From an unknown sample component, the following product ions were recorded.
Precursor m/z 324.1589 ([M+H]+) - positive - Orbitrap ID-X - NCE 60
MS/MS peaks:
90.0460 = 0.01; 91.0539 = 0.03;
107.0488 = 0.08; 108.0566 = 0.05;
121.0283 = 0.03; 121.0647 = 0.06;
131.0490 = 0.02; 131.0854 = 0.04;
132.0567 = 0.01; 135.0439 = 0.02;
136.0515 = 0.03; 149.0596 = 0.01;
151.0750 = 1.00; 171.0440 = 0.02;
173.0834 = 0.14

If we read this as [M+H]+, the neutral should be 324.1589 - 1.0073 = 323.1516 Da.
Tolerance 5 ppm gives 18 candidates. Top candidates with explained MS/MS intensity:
C10H19F2N7O3 -0.4 ppm, 92%
C14H22N5O2P +1.6 ppm, 100%
C20H21NO3 -1.6 ppm, 100%
C11H23FN5O3P -2.0 ppm, 92%
C13H18FN7O2 +3.2 ppm, 100%
Tied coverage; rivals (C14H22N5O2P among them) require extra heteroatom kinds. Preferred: C20H21NO3, -1.6 ppm, RDBE 11.
Given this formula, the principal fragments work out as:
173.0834 C11H11NO+, loss of C9H11O2
151.0750 C9H11O2+, loss of C11H11NO
121.0647 C8H9O+, loss of C12H13NO2; methoxybenzyl
121.0283 C7H5O2+, loss of C13H17NO
108.0566 C7H8O+, loss of C13H14NO2
107.0488 C7H7O+, loss of C13H15NO2; hydroxybenzyl
91.0539 C7H7+, loss of C13H15NO3; benzyl/tropylium
All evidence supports C20H21NO3 with the connectivity COc1ccc(CCc2cc(=O)c3ccccc3n2C)cc1OC.
